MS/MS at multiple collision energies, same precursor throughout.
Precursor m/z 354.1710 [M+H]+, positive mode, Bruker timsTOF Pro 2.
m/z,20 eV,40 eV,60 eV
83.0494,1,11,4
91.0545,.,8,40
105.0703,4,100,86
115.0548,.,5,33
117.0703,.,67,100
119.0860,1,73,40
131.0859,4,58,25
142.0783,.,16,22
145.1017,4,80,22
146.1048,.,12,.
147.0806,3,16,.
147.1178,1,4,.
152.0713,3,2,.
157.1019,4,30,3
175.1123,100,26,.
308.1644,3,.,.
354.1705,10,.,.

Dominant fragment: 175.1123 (C12H15O+) at low energy, 117.0703 (C9H9+) at high energy.
Main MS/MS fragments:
175.1123 C12H15O+, 157.1019 C12H13+, 147.0806 C10H11O+, 145.1017 C11H13+, 142.0783 C11H10+, 131.0859 C10H11+, 119.0860 C9H11+, 117.0703 C9H9+
Empirical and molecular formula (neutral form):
C21H23NO4
In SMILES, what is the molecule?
C(=O)(Nc1cccc(CC(=O)O)c1)C1(c2ccc(C)cc2)CCOCC1
